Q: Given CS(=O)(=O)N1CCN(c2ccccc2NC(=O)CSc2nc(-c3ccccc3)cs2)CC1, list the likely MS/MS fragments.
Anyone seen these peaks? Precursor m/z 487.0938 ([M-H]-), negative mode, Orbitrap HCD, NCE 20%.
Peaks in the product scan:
> 30 %: 160.0217 176.0166 191.9936 413.1105 487.0931
5–30 %: 57.9751 175.0325 206.0093 231.9885 254.0958 326.0628
≤ 5 %: 311.0527 335.1329 409.1149
